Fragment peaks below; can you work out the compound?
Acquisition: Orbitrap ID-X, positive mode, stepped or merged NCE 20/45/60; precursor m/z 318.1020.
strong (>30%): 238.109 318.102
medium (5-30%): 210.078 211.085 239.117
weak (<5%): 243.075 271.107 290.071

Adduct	[M+H]+
Formula	C14H15N5O2S
Name	9-ethyl-N-(4-methanesulfonylphenyl)-9H-purin-6-amine
Smiles	CCn1cnc2c(Nc3ccc(S(C)(=O)=O)cc3)ncnc21
